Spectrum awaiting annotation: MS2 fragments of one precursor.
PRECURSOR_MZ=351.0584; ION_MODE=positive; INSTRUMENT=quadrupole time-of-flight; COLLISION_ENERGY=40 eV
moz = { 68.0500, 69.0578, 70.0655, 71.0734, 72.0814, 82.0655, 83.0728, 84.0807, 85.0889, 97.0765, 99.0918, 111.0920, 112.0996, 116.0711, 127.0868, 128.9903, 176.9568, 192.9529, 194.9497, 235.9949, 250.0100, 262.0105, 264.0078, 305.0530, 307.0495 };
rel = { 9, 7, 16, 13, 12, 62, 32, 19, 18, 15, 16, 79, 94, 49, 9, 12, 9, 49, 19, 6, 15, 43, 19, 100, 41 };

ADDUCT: [M+H]+
NEUTRAL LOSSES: CH2O2 (formic acid (or H2O + CO)) to 305.0530
FORMULA: C13H16ClFN2O4S
NAME: 2-[4-(3-chloro-2-fluorobenzenesulfonyl)-1,4-diazepan-1-yl]acetic acid
SMILES: O=C(O)CN1CCCN(S(=O)(=O)c2cccc(Cl)c2F)CC1
